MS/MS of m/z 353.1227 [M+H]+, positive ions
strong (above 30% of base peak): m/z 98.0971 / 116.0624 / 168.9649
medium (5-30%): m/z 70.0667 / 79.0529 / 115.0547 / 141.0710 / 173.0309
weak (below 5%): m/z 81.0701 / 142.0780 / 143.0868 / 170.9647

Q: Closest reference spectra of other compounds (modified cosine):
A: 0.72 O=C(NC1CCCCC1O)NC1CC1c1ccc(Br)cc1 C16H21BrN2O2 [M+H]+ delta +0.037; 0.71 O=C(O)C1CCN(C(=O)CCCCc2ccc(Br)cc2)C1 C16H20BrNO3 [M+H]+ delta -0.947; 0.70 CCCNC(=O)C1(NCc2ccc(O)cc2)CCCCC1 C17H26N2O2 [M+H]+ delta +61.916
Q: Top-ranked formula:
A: C17H25BrN2O
Q: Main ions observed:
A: 168.9649 C7H6Br+; 116.0624 C9H8+; 115.0547 C9H7+; 98.0971 C6H12N+; 70.0667 C4H8N+
Q: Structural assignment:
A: CC1CC(N)CCN1C(=O)CCCCc1ccc(Br)cc1
Q: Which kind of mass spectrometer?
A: Bruker timsTOF Pro 2
Q: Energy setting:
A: 60 eV
Q: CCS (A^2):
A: 171.5
